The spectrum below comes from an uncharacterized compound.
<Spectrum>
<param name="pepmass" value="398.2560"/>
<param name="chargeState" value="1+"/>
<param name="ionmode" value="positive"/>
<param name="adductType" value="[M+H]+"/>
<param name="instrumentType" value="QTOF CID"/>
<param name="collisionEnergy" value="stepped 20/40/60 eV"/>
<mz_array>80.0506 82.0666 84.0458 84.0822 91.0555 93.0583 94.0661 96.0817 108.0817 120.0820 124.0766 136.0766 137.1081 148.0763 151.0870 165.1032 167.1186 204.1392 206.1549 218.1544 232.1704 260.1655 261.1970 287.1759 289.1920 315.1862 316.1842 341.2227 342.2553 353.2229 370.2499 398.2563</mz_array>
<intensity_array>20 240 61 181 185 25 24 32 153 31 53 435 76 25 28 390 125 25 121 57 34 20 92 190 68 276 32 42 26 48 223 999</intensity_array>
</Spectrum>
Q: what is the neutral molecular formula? C22H31N5O2
Which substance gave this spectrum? 4-{5-methyl-4-[3-(3-phenylpropoxy)pyrrolidine-1-carbonyl]-1H-1,2,3-triazol-1-yl}piperidine
Structural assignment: O=C(c1nnn(C2CCNCC2)c1C)N1CCC(OCCCc2ccccc2)C1
